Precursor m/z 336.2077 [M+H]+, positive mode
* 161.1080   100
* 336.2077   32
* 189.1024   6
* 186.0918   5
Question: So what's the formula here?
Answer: C21H25N3O
Question: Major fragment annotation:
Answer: 189.1024 C11H13N2O+; 186.0918 C12H12NO+; 161.1080 C10H13N2+
Question: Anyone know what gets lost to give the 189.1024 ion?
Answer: C10H13N
Question: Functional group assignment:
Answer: amide; tertiary amine; benzene ring; pyridine
Question: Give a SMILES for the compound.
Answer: CC1CCc2ccccc2N1C(=O)CN(Cc1ccccn1)C1CC1
Question: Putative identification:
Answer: 2-{cyclopropyl[(pyridin-2-yl)methyl]amino}-1-(2-methyl-1,2,3,4-tetrahydroquinolin-1-yl)ethan-1-one
Question: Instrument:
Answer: Bruker timsTOF Pro 2
Question: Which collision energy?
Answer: 20 eV
Question: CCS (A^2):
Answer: 183.0
